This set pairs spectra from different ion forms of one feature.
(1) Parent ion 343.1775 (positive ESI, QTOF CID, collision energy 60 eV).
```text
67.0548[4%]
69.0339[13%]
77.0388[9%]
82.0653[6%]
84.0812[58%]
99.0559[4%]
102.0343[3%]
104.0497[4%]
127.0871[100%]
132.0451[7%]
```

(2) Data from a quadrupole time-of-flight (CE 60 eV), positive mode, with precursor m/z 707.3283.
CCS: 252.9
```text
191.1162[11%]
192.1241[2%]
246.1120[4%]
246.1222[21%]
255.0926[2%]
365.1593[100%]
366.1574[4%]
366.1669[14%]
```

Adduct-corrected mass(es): 342.1702 from 343.1775 as [M+H]+, 342.1695 from 707.3283 as [2M+Na]+.
1. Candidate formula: C18H22N4O3
2. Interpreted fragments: from the [M+H]+ precursor, 132.0451 C8H6NO+, 127.0871 C6H11N2O+, 84.0812 C5H10N+, 77.0388 C6H5+, 69.0339 C4H5O+
3. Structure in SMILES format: O=C(NC1CCN(C(=O)NCc2noc3ccccc23)CC1)C1CC1
